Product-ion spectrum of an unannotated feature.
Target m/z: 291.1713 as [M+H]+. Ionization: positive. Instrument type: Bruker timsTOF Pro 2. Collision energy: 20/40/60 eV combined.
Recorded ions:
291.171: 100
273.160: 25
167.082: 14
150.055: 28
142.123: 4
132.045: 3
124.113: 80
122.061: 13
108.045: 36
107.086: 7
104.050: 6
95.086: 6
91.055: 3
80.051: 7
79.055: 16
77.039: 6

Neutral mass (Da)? 290.1630
Assign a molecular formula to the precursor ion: C16H23N2O3+
Assign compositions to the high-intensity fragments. 273.160 C16H21N2O2+; 167.082 C8H11N2O2+; 150.055 C8H8NO2+; 124.113 C8H14N+; 122.061 C7H8NO+; 108.045 C6H6NO+; 80.051 C5H6N+; 79.055 C6H7+
Deduce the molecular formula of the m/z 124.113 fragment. C8H14N+
What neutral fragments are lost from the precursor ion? H2O (water) to 273.160
What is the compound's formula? C16H22N2O3
Note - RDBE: 7
What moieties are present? amide; alcohol; pyridine; pyrrolidine
Structure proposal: O=C(CCc1ccc(=O)[nH]c1)N1CCC(O)C12CCCC2
